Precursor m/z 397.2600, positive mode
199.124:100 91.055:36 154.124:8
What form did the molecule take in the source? [M+H]+
Possible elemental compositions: C23H32N4O2 (+0.5 ppm), C20H33FN4O3 (-2.4 ppm), C19H38ClFN2O3 (-7.0 ppm); 43 CHNOPSFCl formulas within 10 ppm
Determine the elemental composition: C23H32N4O2
Key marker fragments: 91.055 = benzyl/tropylium
Predicted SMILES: C1CCCC1N1CCOCC1C(=O)NCc1c(C)nn(Cc2ccccc2)c1C
Instrument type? Bruker timsTOF Pro 2
CE: 40 eV
Collision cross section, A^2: 196.9
